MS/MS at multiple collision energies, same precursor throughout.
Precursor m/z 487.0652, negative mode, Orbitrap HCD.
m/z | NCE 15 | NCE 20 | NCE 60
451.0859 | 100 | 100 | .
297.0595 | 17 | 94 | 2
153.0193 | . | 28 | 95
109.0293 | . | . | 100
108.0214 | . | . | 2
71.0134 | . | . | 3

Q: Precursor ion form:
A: [M+Cl]-
Q: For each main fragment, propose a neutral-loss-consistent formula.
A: 297.0595 C13H13O8-; 153.0193 C7H5O4-; 109.0293 C6H5O2-
Q: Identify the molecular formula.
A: C20H20O12
Q: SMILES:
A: c1(C(=O)OC2OC(COC(=O)c3ccc(O)c(O)c3)C(O)C(O)C2O)ccc(O)c(O)c1
